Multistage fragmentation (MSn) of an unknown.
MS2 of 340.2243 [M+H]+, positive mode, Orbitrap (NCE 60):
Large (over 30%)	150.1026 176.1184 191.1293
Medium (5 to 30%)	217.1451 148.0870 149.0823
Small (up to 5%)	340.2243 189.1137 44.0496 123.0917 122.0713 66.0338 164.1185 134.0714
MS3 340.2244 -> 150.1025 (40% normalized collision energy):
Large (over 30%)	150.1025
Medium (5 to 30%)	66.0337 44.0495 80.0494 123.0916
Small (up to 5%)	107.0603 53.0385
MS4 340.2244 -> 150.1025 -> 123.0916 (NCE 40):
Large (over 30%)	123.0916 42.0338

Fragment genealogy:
C18H26N7+ -(C10H14N4)-> C8H12N3+ -(CHN)-> C7H11N2+
formula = C18H25N7
smiles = Cc1ncnc(N2CCN(c3ccnc(N4CCCC4)n3)CC2)c1C
